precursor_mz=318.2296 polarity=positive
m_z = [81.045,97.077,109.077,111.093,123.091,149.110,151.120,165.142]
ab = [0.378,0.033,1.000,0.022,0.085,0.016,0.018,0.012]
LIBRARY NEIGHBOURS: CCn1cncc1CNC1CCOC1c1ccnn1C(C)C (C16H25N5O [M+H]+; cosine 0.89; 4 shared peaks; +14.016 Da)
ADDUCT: [M+H]+
CANDIDATE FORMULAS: C14H28FN5O2 (-1.2 ppm), C17H27N5O (+2.4 ppm), C15H32N3O2P (-2.8 ppm); 8 CHNOPSFCl formulas within 10 ppm
FORMULA: C17H27N5O
SMILES: CCn1ccnc1CNCC1CCOC1c1c(C)nn(C)c1C
INSTRUMENT: Bruker timsTOF Pro 2
COLLISION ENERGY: 60 eV
CCS: 174.0
